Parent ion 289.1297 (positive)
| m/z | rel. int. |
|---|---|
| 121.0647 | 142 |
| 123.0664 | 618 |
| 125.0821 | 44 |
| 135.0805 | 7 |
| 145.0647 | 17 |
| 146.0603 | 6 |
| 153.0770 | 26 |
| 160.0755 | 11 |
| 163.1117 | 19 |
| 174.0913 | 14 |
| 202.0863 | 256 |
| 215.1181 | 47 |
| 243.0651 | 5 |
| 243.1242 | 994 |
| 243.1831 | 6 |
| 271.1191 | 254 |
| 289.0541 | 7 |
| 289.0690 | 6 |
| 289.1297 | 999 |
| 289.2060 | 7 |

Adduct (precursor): [M+H]+
exact_mass_neutral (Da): 288.1222
Which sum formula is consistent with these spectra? C14H16N4O3
Functional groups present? amide; alcohol; methoxy; benzene ring
Molecular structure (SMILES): COc1cccc(C(O)C(=O)N2CCn3cnnc3C2)c1
Instrument: Orbitrap ID-X
Collision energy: NCE 20%
